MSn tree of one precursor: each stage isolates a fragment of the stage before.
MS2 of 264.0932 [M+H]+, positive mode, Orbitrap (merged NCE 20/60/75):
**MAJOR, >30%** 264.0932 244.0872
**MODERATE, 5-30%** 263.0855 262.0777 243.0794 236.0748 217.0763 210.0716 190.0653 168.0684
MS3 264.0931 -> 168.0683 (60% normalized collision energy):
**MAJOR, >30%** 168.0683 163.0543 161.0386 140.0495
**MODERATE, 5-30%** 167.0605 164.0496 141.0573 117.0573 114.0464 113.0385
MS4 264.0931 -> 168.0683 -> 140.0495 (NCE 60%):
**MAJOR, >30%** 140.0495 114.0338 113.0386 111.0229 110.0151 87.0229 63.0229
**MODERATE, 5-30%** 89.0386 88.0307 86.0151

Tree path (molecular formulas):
C16H11FN3+ -(C5H3FN)-> C11H8N2+ -(CH2N)-> C10H6N+
{"formula": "C16H10FN3", "class": "Pyridoindoles", "smiles": "Fc1ccc(-c2ccc3c(c2)[nH]c2ccncc23)cn1"}
